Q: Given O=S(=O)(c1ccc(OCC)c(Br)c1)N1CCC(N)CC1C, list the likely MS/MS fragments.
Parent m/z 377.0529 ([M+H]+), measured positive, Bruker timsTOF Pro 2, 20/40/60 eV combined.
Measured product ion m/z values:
# peak_mz|I
91.0548|21
92.0621|12
120.0578|10
142.9498|14
154.9498|5
170.9450|6
186.9397|27
198.9761|33
214.9710|8
226.9822|13
234.9067|6
262.9376|72
291.9639|17
305.9801|7
360.0265|100
377.0526|34
